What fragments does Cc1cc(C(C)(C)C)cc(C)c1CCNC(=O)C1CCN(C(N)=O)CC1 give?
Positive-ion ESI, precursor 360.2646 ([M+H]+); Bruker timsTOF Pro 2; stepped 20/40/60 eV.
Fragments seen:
> 30 %:
84.081,133.102,189.164,287.176,360.265
5–30 %:
105.070,112.077,131.087,147.118,159.118,174.141,181.098,343.239
≤ 5 %:
88.040,91.055,94.066,119.087,127.087,135.118,155.082
Ion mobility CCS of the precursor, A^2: 191.0
